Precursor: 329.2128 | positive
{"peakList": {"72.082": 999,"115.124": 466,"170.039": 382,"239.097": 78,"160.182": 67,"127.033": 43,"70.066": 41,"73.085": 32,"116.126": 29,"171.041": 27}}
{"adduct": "[M+H]+", "formula": "C14H28N6OS", "precursor_ion": "C14H29N6OS+", "smiles": "c1(C(C)C)nnc(NC(=O)N(CCN(C)C)CCN(C)C)s1", "name": "3,3-bis[2-(dimethylamino)ethyl]-1-[5-(propan-2-yl)-1,3,4-thiadiazol-2-yl]urea", "instrument": "Bruker timsTOF Pro 2", "collision_energy": "40 eV", "ccs": "183.2"}
